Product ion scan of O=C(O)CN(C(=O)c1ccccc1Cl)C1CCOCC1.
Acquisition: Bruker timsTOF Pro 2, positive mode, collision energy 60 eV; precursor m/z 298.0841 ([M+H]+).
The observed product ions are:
- High: 111.000 138.995
- Mid: 75.023 139.006
- Low: 74.016
